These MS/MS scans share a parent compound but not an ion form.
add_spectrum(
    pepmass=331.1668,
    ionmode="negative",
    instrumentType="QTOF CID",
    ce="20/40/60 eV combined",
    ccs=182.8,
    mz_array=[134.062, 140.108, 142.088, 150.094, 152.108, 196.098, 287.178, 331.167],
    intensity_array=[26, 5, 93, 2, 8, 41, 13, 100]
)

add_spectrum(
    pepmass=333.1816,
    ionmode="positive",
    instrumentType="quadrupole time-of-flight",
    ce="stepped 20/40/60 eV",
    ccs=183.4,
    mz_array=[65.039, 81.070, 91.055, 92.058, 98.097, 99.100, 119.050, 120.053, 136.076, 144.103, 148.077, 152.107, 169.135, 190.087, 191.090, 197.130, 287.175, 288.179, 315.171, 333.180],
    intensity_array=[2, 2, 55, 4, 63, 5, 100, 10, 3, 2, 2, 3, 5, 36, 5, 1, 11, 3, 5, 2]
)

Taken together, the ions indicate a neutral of 332.1741 from 331.1668 as [M-H]-, 332.1743 from 333.1816 as [M+H]+.
Best-fit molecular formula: C18H24N2O4
Identify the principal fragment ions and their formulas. from the [M+H]+ precursor, 287.175 C17H23N2O2+, 190.087 C11H12NO2+, 119.050 C8H7O+, 98.097 C6H12N+, 91.055 C7H7+
Inferred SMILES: Cc1ccccc1C(=O)NCCC(=O)NC1(C(=O)O)CCCCC1
Q: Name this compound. 1-{3-[(2-methylphenyl)formamido]propanamido}cyclohexane-1-carboxylic acid
